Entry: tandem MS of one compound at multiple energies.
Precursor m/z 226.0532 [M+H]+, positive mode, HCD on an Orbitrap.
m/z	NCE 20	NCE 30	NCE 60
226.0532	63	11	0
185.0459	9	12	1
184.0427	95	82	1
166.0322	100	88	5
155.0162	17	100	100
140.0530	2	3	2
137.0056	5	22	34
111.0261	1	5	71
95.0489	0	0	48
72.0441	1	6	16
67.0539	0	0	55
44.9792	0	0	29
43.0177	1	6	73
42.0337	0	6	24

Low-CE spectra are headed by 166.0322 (C8H8NOS+); high-CE spectra are headed by 155.0162 (C7H7O2S+).
Fragment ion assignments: 184.0427 C8H10NO2S+; 166.0322 C8H8NOS+; 155.0162 C7H7O2S+; 137.0056 C7H5OS+; 111.0261 C6H7S+; 72.0441 C3H6NO+; 43.0177 C2H3O+; 42.0337 C2H4N+. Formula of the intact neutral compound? C10H11NO3S. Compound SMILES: CC(=O)N1CCc2sc(C(=O)O)cc2C1. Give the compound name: 5-acetyl-4H,5H,6H,7H-thieno[3,2-c]pyridine-2-carboxylic acid.
